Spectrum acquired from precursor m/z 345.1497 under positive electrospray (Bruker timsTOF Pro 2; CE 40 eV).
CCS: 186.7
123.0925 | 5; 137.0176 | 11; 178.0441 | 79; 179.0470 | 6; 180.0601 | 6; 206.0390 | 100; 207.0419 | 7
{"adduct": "[M+H]+", "candidate_formulas": "C16H20N6OS (+1.4 ppm), C11H24N2O10 (-2.0 ppm), C21H22F2S (+4.1 ppm), C15H24N2O5S (+5.3 ppm), C14H26ClFO6 (+6.5 ppm); 68 CHNOPSFCl formulas within 10 ppm", "formula": "C16H20N6OS", "groups": "amide, pyrazole, thiazole", "smiles": "Cc1nc(-c2cnn(C)c2)sc1C(=O)NCC(C)Cn1cccn1", "name": "4-methyl-2-(1-methyl-1H-pyrazol-4-yl)-N-[2-methyl-3-(1H-pyrazol-1-yl)propyl]-1,3-thiazole-5-carboxamide"}
